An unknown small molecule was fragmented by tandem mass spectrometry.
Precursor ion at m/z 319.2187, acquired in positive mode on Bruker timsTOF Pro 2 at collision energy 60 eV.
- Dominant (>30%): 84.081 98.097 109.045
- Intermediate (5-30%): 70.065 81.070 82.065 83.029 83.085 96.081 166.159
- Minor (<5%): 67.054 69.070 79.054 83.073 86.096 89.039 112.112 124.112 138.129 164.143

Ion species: [M+H]+
Best-fit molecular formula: C19H27FN2O
Propose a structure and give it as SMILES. O=C(Cc1cccc(F)c1)NC1CCN(CC2CCCC2)CC1
